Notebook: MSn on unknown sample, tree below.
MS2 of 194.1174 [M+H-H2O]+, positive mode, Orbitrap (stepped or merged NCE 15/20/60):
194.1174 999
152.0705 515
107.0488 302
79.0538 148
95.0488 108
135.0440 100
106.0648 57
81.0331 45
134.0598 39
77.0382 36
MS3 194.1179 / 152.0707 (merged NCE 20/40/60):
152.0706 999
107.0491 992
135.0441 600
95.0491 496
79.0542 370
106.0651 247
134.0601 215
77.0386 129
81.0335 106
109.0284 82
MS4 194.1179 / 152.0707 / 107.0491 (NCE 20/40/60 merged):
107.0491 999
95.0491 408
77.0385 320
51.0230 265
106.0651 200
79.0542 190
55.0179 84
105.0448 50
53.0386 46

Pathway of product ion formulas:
C11H16NO2+, minus C3H6 gives C8H10NO2+, minus CH3NO gives C7H7O+
1. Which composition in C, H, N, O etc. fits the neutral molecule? C11H17NO3
2. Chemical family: Benzenoids > Phenols > Benzenediols
3. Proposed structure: CC(C)NCC(O)c1ccc(O)c(O)c1
4. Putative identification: Isoproterenol
